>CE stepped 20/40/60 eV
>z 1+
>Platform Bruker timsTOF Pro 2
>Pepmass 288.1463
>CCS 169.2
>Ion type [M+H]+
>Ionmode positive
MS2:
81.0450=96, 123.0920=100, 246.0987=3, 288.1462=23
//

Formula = C14H17N5O2
Smiles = CCn1cc(C#N)c(=O)n(Cc2ccn(C(C)C)n2)c1=O
